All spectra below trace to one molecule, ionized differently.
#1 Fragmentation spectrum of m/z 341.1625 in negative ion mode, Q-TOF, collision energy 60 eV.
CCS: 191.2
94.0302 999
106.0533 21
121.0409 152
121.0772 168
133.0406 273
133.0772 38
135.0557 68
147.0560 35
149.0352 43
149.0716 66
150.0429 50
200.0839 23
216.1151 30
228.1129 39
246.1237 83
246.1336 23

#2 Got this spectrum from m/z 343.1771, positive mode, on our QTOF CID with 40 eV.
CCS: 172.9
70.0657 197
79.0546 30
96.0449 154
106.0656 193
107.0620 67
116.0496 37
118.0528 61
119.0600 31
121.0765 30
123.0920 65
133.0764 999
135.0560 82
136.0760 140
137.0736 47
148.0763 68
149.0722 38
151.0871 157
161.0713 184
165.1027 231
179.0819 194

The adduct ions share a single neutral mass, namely 342.1698 from 341.1625 as [M-H]-, 342.1698 from 343.1771 as [M+H]+.
Question: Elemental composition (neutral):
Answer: C18H22N4O3
Question: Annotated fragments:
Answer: from the [M+H]+ precursor, 179.0819 C9H11N2O2+; 165.1027 C9H13N2O+; 133.0764 C8H9N2+; 106.0656 C7H8N+; 70.0657 C4H8N+
Question: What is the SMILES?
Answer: C1COCCC1c1n[nH]cc1C(=O)N1CCC(Oc2ccccn2)C1
